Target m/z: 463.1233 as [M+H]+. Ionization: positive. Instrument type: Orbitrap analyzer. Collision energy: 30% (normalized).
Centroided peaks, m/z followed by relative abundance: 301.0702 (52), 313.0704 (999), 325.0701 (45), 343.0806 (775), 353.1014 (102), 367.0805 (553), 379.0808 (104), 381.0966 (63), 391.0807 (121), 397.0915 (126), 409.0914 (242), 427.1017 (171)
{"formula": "C22H22O11", "smiles": "COc1cc(-c2cc(=O)c3c(O)c(C4OC(CO)C(O)C(O)C4O)c(O)cc3o2)ccc1O", "name": "Isoscoparin"}
